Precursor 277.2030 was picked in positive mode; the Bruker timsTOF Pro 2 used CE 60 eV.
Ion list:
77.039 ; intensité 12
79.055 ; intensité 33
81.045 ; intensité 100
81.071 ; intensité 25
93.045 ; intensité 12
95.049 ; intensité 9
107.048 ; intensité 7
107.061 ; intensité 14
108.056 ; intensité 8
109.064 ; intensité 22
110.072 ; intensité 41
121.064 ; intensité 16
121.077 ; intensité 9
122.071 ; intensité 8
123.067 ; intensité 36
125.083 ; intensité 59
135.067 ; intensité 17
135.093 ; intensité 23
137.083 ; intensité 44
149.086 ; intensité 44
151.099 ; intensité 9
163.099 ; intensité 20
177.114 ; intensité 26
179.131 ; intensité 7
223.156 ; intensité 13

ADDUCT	[M+H]+
FORMULA	C15H24N4O
GROUPS	alcohol; aniline nitrogen; pyrimidine
SMILES	CN(CC1CCCC1O)c1cc(NCC2CC2)ncn1
